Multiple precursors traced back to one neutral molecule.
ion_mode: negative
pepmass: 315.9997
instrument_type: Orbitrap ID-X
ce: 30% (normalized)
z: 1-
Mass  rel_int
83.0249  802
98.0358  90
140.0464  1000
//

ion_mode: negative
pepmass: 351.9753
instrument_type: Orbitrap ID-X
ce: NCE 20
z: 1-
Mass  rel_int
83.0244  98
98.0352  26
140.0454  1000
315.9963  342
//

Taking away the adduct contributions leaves 317.0070 from 315.9997 as [M-H]-, 317.0059 from 351.9753 as [M+Cl]-.
Question: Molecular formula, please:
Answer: C11H12ClN3O2S2
Question: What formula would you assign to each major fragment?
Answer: from the [M-H]- precursor, 140.0464 C5H6N3O2-; 98.0358 C3H4N3O-; 83.0249 C3H3N2O-
Question: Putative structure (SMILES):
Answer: CC(=O)NC1=NN(C(C)=O)C(C)(c2ccc(Cl)s2)S1
